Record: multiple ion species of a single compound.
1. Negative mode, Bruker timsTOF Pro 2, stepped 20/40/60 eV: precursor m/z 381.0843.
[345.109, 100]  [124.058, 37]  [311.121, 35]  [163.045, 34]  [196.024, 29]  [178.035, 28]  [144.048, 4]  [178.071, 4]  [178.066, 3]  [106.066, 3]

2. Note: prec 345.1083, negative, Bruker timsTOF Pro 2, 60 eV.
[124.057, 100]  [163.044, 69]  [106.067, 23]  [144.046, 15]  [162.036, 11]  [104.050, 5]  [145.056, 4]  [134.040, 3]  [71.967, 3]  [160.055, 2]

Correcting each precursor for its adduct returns 346.1149 from 381.0843 as [M+Cl]-; 346.1156 from 345.1083 as [M-H]-.
Formula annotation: C18H19FN2O2S. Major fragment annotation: from the [M+Cl]- precursor, 345.109 C18H18FN2O2S-, 196.024 C9H7FNOS-, 124.058 C7H7FN-. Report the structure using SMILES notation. Cc1ccc(NC(=O)CSCC(=O)Nc2cc(F)ccc2C)cc1. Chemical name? 2-({[(5-fluoro-2-methylphenyl)carbamoyl]methyl}sulfanyl)-N-(4-methylphenyl)acetamide.
